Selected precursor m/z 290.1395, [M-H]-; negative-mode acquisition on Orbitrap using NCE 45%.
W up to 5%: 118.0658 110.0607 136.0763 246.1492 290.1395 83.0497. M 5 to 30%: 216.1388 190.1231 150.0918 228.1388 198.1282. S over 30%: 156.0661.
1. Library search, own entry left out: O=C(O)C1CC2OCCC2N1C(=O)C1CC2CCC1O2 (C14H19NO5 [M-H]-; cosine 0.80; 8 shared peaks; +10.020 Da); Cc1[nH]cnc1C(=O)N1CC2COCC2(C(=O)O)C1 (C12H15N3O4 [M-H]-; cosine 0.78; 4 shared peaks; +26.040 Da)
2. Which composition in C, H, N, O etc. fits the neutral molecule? C16H21NO4
3. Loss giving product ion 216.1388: C2H2O3
4. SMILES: O=C(O)C1CC2OCCC2N1C(=O)C1CC2C=CC1CC2
